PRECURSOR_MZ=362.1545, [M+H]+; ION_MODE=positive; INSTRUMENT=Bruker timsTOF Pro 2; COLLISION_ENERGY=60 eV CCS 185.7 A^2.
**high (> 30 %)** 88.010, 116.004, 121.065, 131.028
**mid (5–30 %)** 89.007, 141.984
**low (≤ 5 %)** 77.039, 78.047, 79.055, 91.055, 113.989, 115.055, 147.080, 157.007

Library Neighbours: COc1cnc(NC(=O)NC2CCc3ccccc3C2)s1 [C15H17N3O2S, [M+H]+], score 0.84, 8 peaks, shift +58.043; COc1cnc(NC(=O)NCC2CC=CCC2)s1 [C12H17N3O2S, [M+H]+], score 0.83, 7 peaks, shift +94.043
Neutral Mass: 361.1460
Candidate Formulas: C12H25F2N3O5S (-3.0 ppm), C18H23N3O3S (+3.4 ppm), C14H23N3O8 (-3.6 ppm), C19H24NO4P (+8.1 ppm), C9H22F2N7O4P (+9.2 ppm); 77 CHNOPSFCl formulas within 10 ppm
Formula: C18H23N3O3S
Smiles: COc1ccc(C2CCCCCN2C(=O)Nc2ncc(OC)s2)cc1
